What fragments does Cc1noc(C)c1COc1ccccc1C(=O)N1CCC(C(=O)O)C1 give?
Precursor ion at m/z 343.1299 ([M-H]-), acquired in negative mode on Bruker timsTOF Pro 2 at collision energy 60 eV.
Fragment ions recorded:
(91.0190, 185); (93.0348, 999); (114.0564, 74); (118.0305, 698); (136.0404, 487); (149.0478, 68); (190.0876, 135)
